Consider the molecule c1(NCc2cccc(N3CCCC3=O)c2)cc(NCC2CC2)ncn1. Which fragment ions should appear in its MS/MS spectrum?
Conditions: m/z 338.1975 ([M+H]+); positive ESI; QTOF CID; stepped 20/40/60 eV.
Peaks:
S (> 30 %): [174.092, 338.200]
M (5–30 %): [118.066, 146.097]
W (≤ 5 %): [91.055, 117.062, 119.074, 129.071, 130.066, 131.075, 284.152]
